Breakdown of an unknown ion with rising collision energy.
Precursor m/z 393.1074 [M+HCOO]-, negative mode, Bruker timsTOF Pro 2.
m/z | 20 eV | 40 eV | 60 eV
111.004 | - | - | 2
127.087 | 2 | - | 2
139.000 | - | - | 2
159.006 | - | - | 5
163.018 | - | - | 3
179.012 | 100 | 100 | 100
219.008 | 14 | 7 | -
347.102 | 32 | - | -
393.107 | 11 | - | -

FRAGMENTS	347.102 C15H15F4N2O3-; 219.008 C9H3F4O2-; 179.012 C7H3F4O-
FORMULA	C15H16F4N2O3
SMILES	O=C(COc1ccc(F)c(C(F)(F)F)c1)N1CCCC(C(N)=O)C1
